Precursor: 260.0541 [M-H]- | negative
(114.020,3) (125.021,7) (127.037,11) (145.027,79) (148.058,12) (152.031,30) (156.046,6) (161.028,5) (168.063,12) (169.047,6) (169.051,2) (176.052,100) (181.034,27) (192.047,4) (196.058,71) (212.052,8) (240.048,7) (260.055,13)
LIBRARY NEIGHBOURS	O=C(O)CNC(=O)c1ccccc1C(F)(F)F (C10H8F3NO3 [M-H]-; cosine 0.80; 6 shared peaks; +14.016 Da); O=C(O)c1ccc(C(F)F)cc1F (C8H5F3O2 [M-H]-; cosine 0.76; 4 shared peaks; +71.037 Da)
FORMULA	C11H10F3NO3
FRAGMENTS	196.058 C10H8F2NO-, 176.052 C10H7FNO-, 145.027 C7H4F3-
SMILES	CC(NC(=O)c1cc(C(F)F)ccc1F)C(=O)O
NAME	(2R)-2-{[5-(difluoromethyl)-2-fluorophenyl]formamido}propanoic acid
INSTRUMENT	Bruker timsTOF Pro 2
COLLISION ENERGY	20 eV
CCS	157.9
